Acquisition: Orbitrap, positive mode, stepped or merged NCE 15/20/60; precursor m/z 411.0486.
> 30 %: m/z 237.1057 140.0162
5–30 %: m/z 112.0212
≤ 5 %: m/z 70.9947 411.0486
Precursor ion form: [M+H]+. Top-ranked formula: C16H19BrN4O2S. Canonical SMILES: Cc1nc(C)c(C(=O)N2CCCC(COc3ncc(Br)cn3)C2)s1.
